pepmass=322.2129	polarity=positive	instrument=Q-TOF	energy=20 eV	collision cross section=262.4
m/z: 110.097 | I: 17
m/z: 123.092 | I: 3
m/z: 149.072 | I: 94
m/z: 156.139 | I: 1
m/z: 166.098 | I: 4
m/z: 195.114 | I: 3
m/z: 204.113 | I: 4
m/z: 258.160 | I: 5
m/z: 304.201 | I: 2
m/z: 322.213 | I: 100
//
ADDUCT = [M+H]+
FRAGMENTS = 258.160 C15H20N3O+; 204.113 C11H14N3O+; 166.098 C8H12N3O+; 149.072 C8H9N2O+; 110.097 C7H12N+
FORMULA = C17H27N3O3
GROUPS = amide, alcohol, pyrazole
NAME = N-[(3-ethoxy-1-hydroxy-2,2-dimethylcyclobutyl)methyl]-4H,5H,6H,7H-pyrazolo[1,5-a]pyridine-3-carboxamide
SMILES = CCOC1CC(O)(CNC(=O)c2cnn3c2CCCC3)C1(C)C
